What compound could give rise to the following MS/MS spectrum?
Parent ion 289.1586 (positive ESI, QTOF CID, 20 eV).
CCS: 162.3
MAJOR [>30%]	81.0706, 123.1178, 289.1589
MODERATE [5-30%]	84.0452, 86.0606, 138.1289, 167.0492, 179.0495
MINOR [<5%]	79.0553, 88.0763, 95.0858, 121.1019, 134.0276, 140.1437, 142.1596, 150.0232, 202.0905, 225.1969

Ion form [M+H]+; neutral M computed as 289.1586 - 1.0073 = 288.1513.
Taking C13H24N2O3S from the 18 candidates at 10 ppm (+1.9 ppm error, RDBE 3).
Fragment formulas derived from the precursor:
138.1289 C9H16N+, loss of C4H9NO3S
123.1178 C9H15+, loss of C4H10N2O3S
86.0606 C4H8NO+, loss of C9H17NO2S
84.0452 C4H6NO+, loss of C9H19NO2S
81.0706 C6H9+, loss of C7H16N2O3S
Confirmed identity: 4-[(2-cyclopentylpyrrolidin-1-yl)sulfonyl]morpholine, C13H24N2O3S, O=S(=O)(N1CCOCC1)N1CCCC1C1CCCC1
